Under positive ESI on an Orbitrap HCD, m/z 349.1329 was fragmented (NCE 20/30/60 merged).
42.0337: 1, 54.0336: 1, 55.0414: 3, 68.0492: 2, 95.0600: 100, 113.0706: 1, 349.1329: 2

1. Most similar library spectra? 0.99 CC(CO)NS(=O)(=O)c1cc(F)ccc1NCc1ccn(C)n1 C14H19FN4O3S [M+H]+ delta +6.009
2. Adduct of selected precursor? [M+H]+
3. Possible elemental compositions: C16H20N4O3S (0.0 ppm), C10H26Cl2N6OS (-2.8 ppm), C13H26F2O4S2 (+4.5 ppm); 44 CHNOPSFCl formulas within 5 ppm
4. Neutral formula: C16H20N4O3S
5. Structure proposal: Cn1ccc(CNS(=O)(=O)c2ccc3c(c2)C(C)(C)CC(=O)N3)n1
